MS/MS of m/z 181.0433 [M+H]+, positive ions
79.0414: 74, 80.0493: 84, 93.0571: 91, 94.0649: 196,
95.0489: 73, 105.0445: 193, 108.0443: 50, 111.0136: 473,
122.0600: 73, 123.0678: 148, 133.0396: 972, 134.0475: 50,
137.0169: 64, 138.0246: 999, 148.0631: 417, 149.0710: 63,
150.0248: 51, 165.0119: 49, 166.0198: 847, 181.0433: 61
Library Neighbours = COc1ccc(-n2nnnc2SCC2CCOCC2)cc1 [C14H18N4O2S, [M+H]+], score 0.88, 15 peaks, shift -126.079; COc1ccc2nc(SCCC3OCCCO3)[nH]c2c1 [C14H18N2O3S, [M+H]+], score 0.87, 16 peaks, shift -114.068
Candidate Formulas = C8H8N2OS (+1.6 ppm), C7H10ClFO2 (+3.8 ppm), C5H9FN2O2S (-4.7 ppm), C6H10FO3P (+4.8 ppm)
Formula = C8H8N2OS
Precursor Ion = C8H9N2OS+
Smiles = c1(OC)ccc2[nH]c(=S)[nH]c2c1
Instrument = Orbitrap ID-X
Collision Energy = NCE 60%
